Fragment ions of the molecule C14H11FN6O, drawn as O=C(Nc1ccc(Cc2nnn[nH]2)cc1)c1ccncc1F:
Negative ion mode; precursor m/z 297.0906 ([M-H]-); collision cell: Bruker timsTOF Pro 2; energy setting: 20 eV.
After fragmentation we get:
297.0907 100
254.0741 30
157.0406 18
269.0853 16
248.0713 11
249.0780 10
222.0682 8
200.0579 7
Ion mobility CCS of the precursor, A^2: 178.8
